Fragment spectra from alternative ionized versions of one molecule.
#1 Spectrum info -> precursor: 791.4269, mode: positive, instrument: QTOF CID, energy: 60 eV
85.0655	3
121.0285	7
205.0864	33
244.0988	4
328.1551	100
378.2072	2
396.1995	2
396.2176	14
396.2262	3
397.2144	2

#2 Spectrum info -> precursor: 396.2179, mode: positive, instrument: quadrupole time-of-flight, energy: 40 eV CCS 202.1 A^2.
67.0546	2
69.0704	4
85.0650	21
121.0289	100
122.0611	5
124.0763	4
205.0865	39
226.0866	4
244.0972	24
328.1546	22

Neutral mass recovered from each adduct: 395.2098 from 791.4269 as [2M+H]+, 395.2106 from 396.2179 as [M+H]+.
Deduce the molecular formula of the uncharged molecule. C24H29NO4
Label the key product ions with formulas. from the [2M+H]+ precursor, 396.2176 C24H30NO4+; 328.1551 C19H22NO4+; 244.0988 C14H14NO3+; 205.0864 C12H13O3+; 121.0285 C7H5O2+
Inferred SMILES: COc1ccc(N(C(=O)c2ccc(OCC3CCCO3)cc2)C(C)C2CC2)cc1
